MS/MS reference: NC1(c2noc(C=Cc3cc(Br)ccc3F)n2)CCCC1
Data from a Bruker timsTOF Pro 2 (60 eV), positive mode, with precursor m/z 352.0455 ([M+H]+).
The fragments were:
84.0813|22 99.0233|7 100.0310|15 120.0373|100 178.9494|32 198.9554|44 206.9556|15 226.9507|8
